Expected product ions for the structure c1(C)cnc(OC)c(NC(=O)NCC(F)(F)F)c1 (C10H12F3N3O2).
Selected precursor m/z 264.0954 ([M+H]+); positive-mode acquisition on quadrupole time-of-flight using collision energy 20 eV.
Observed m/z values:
124.063=119
139.087=128
150.043=40
165.066=1000
264.096=670
